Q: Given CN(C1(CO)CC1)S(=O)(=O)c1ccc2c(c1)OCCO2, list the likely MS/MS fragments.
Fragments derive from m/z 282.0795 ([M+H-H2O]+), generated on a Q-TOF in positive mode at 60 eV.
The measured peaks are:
(77.0393, 8%) = C6H5+, (79.0190, 5%) = C5H3O+, (79.0542, 2%) = C6H7+, (107.0137, 100%) = C6H3O2+, (135.0448, 6%) = C8H7O2+
